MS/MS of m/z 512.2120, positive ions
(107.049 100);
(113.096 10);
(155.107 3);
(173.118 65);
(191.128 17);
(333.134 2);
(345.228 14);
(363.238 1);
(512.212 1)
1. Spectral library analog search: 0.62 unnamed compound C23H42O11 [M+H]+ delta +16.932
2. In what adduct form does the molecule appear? [M+NH4]+
3. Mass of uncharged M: 494.1788
4. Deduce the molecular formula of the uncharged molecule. C24H30O11
5. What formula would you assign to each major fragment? 155.107 C9H15O2+, 107.049 C7H7O+
6. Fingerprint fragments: 107.049 = hydroxybenzyl
7. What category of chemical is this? Organooxygen compounds / Carbohydrates and carbohydrate conjugates
8. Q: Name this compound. challenge-204
9. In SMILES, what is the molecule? OC(Cc1ccc(O)cc1)(C(=O)OCc1ccc(OC2OC(CO)C(O)C(O)C2O)cc1)C(C)O
10. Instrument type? Orbitrap ID-X
11. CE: NCE 15%
